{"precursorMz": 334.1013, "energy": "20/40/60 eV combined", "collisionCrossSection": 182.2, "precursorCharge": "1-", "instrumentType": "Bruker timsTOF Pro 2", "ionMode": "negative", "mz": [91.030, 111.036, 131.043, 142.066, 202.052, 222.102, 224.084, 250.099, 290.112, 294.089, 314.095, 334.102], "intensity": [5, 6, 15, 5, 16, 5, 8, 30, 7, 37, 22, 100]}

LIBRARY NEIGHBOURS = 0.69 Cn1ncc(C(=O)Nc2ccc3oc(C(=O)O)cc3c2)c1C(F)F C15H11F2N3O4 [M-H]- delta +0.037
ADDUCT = [M-H]-
FORMULA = C16H15F2N3O3
PRECURSOR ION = C16H14F2N3O3-
FRAGMENTS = 314.095 C16H13FN3O3-, 294.089 C16H12N3O3-, 290.112 C15H14F2N3O-, 202.052 C11H8NO3-, 131.043 C5H5F2N2-
RDBE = 10
SMILES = Cn1ncc(C(=O)Nc2ccc(C3CC3C(=O)O)cc2)c1C(F)F
